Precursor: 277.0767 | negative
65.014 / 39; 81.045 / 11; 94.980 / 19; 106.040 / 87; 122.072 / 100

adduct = [M-H]-
formula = C12H14N4O2S
name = Sulfisomidine
smiles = Cc1cc(NS(=O)(=O)c2ccc(N)cc2)nc(C)n1
instrument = Orbitrap ID-X
collision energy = 60% (normalized)
